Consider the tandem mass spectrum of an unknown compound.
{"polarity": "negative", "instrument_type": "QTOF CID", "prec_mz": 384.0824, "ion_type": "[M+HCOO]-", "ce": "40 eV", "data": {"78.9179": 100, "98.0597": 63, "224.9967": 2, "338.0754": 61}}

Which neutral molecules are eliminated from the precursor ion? CH2O2 (formic acid from the adduct) to 338.0754
Chemical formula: C16H22BrNO2
Structure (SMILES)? Cc1c(Br)cccc1CC(CO)CNC(=O)CC1CC1
What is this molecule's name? N-{2-[(3-bromo-2-methylphenyl)methyl]-3-hydroxypropyl}-2-cyclopropylacetamide
